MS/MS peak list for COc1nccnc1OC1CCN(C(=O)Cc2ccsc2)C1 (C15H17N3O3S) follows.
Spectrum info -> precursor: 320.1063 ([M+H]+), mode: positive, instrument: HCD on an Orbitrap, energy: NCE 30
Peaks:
strong (>30%): 70.0647
medium (5-30%): 127.0497 193.0771 194.0633
weak (<5%): 97.0102 112.1116 145.0280
